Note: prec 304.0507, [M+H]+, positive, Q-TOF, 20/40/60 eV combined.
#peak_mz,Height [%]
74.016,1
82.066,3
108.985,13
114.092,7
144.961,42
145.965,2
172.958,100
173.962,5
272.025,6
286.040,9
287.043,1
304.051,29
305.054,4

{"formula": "C13H15Cl2NO3", "smiles": "COC1CC(CO)N(C(=O)c2cc(Cl)ccc2Cl)C1"}
